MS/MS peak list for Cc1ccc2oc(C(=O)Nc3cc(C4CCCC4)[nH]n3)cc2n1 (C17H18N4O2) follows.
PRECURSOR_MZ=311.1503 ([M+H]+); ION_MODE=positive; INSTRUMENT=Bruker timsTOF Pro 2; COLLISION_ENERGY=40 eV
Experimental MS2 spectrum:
104.050:4 110.036:13 134.061:29 160.040:27 178.098:13 225.078:6 293.140:100
